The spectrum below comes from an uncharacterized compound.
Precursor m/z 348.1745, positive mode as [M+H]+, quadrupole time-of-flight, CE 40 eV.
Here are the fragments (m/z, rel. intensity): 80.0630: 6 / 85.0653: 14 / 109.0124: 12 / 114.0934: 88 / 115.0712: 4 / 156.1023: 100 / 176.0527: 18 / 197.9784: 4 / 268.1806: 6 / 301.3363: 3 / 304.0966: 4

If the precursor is [M+H]+, then M = 348.1745 - 1.0073 = 347.1672 Da.
Taking C18H25N3O2S from the 51 candidates at 10 ppm (+1.4 ppm error, RDBE 8).
Reading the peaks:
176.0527 C10H10NS+, loss of C8H16N2O2
156.1023 C8H14NO2+, loss of C10H12N2S
114.0934 C6H12NO+, loss of C12H14N2OS
109.0124 C6H5S+, loss of C12H21N3O2
85.0653 C5H9O+, loss of C13H17N3OS
Compound: CC(C#N)CSc1ccccc1NC(=O)CCNC(=O)C(C)(C)C; Formula: C18H25N3O2S
